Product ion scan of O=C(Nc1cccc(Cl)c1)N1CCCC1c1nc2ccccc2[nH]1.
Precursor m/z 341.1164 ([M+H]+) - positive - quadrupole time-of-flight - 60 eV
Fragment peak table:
strong (>30%): 119.0608 [C7H7N2+]
medium (5-30%): 156.0687 [C10H8N2+] 70.0652 [C4H8N+] 171.0920 [C11H11N2+] 158.0840 [C10H10N2+] 92.0499 [C6H6N+] 132.0690 [C8H8N2+] 169.0763 [C11H9N2+]
weak (<5%): 131.0607 [C8H7N2+]
Collision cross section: 185.9
